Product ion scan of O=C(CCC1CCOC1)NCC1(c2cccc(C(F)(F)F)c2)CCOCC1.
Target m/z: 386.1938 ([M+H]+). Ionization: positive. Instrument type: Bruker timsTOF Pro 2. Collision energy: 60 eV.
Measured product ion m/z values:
(79.055 14),(81.071 18) (C6H9+),(83.050 64) (C5H7O+),(109.046 7),(153.051 5) (C9H7F2+),(159.043 100),(165.051 6) (C10H7F2+),(177.052 22),(179.067 6) (C11H9F2+),(185.058 7) (C10H8F3+),(197.058 6) (C11H8F3+),(199.074 12) (C11H10F3+)
Ion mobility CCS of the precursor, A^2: 187.2
